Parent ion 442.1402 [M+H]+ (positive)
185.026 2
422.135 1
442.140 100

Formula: C20H22F3N3O3S
Smiles: COc1ccc(S(=O)(=O)N2CC3CN(c4ccc(C(F)(F)F)cn4)CC3C2)cc1C
Instrument: Orbitrap ID-X
Collision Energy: NCE 20
